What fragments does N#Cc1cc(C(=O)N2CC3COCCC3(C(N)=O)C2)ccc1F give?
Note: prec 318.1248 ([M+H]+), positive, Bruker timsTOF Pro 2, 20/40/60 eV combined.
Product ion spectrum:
strong (>30%): 148.0199 [C8H3FNO+] 273.1040 [C15H14FN2O2+]
medium (5-30%): 120.0247 [C7H3FN+] 318.1254 [C16H17FN3O3+] 148.0318 100.0186 [C7H2N+]
weak (<5%): 153.1026 [C8H13N2O+]
